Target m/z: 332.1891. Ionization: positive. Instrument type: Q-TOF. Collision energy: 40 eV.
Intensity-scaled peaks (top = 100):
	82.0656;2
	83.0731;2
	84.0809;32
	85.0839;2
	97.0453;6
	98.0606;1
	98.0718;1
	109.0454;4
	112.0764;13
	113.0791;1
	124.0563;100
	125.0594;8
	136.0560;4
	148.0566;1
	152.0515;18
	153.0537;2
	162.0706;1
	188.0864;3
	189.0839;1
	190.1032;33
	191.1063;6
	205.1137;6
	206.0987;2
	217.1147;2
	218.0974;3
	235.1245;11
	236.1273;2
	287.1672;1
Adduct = [M+H]+
Neutral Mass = 331.1808
Formula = C17H22FN5O
Fragments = 235.1245 C13H16FN2O+; 205.1137 C12H14FN2+; 190.1032 C12H13FN+; 152.0515 C8H7FNO+; 124.0563 C7H7FN+; 112.0764 C6H10NO+; 97.0453 C6H6F+; 84.0809 C5H10N+
Groups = amide; tertiary amine; benzene ring; pyrrolidine; aryl fluoride
Smiles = Cc1nc(C)n(CC2CCCN2C(C(N)=O)c2ccc(F)cc2)n1
